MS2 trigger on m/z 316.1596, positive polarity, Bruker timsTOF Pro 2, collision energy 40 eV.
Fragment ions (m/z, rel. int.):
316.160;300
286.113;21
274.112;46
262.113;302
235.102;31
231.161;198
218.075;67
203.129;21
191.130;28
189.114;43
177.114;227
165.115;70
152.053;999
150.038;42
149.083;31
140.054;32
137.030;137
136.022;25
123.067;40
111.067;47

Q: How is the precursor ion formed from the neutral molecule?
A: [M+H]+
Q: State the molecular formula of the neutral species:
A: C16H21N5S
Q: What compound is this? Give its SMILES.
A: N(CC1CC1)c1cc(N2CCCC(c3nccs3)C2)ncn1
